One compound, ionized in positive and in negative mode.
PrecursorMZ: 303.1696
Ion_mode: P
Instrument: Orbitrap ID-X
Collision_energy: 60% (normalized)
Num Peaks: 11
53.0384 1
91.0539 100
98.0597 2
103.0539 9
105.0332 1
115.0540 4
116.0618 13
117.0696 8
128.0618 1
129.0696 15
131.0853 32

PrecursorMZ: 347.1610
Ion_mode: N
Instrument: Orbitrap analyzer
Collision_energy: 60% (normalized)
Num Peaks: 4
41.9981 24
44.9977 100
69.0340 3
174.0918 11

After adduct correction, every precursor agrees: 302.1623 from 303.1696 as [M+H]+, 302.1628 from 347.1610 as [M+HCOO]-.
Formula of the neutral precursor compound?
C17H22N2O3
Main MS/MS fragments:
from the [M+H]+ precursor, 131.0853 C10H11+; 129.0696 C10H9+; 116.0618 C9H8+; 103.0539 C8H7+; 91.0539 C7H7+
Connectivity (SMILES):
NC(=O)C1(O)CCN(C(=O)C2(Cc3ccccc3)CC2)CC1
